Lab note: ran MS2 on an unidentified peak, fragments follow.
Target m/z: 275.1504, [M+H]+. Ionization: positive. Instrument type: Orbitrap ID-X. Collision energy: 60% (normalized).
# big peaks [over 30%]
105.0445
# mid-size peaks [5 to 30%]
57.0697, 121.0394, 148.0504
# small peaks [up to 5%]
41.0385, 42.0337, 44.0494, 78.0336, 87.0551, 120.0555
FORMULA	C14H18N4O2
SMILES	CC(NC(=O)C(C)(C)C)c1nc(-c2ccncc2)no1
